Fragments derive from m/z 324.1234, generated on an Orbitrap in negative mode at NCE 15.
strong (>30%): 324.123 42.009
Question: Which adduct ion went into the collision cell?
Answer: [M-H]-
Question: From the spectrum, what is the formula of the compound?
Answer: C14H20ClN5O2
Question: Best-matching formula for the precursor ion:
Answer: C14H19ClN5O2-
Question: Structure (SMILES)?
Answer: CCCCn1nnnc1NCc1cc(Cl)c(OC)c(OC)c1
